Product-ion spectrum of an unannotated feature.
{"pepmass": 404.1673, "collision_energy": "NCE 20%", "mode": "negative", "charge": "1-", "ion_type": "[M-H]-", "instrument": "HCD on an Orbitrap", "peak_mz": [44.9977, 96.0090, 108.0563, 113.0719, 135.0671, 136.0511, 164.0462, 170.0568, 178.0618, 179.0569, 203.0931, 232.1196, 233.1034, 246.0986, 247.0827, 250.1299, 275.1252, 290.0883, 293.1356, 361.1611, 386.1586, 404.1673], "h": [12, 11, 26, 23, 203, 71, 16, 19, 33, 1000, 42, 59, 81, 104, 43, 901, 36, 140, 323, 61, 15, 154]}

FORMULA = C17H23N7O5
SMILES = CN1C(=O)CC(C(=O)NC(Cc2cnc[nH]2)C(=O)N2CCCC2C(N)=O)NC1=O
NAME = Taltirelin
